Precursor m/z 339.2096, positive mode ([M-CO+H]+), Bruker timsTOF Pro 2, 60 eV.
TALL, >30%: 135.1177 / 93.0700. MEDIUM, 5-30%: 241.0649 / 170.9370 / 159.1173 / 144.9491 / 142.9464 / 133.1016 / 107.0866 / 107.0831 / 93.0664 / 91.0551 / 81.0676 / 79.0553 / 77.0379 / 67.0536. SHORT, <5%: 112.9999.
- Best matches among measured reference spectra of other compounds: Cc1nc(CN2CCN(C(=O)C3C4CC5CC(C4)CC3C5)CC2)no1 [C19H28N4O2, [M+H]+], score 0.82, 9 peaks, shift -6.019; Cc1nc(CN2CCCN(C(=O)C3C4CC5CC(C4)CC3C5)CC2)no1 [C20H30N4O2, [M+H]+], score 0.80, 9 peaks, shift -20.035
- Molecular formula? C19H30N2O3S
- Resolved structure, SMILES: CC1(S(=O)(=O)N2CCN(C(=O)C34CC5CC(CC(C5)C3)C4)CC2)CC1
